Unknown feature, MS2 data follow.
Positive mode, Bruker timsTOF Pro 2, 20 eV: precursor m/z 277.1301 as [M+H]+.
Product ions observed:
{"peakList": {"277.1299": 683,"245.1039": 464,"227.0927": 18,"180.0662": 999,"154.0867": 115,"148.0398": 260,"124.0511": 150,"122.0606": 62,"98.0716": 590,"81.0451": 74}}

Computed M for [M+H]+: 277.1301 - 1.0073 = 276.1228
At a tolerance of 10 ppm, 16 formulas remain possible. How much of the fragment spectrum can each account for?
C10H17FN4O4 -2.0 ppm, 90%
C13H16N4O3 +2.1 ppm, 99%
C8H17ClN8O +5.2 ppm, 99%
C11H13FN8 -6.9 ppm, 69%
Coverage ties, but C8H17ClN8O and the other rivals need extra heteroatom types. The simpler C13H16N4O3 is right (+2.1 ppm; RDBE 8).
What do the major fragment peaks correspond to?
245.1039 C12H13N4O2+, loss of methanol (CH4O)
180.0662 C9H10NO3+, loss of C4H7N3
148.0398 C8H6NO2+, loss of C5H11N3O
124.0511 C5H6N3O+, loss of C8H11NO2
98.0716 C4H8N3+, loss of C9H9NO3
Best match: methyl 2,4-dimethyl-5-[(3-methyl-1H-pyrazol-4-yl)carbamoyl]-1H-pyrrole-3-carboxylate (C13H16N4O3), SMILES COC(=O)c1c(C)[nH]c(C(=O)Nc2c[nH]nc2C)c1C
